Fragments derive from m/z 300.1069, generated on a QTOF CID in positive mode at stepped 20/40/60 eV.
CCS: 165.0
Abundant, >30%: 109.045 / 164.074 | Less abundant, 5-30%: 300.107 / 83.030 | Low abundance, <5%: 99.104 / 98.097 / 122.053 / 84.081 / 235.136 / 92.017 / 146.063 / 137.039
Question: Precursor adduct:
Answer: [M+H]+
Question: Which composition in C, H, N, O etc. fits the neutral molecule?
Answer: C14H18FNO3S
Question: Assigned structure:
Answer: CC1(C)CN(C(=O)Cc2ccccc2F)CCS1(=O)=O
Question: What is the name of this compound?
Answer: 4-[2-(2-fluorophenyl)acetyl]-2,2-dimethyl-1lambda6-thiomorpholine-1,1-dione
